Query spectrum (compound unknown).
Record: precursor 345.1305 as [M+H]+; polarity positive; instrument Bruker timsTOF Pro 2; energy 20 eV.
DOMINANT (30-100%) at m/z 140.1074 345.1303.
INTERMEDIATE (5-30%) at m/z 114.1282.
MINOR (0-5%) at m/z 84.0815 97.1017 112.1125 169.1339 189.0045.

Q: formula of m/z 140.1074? C8H14NO+
Formula: C15H24N2O3S2
How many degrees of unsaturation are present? 5
Functional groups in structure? sulfone, urea, thiophene
Give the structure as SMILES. CCS(=O)(=O)c1ccc(CNC(=O)N2CCCCCC2C)s1
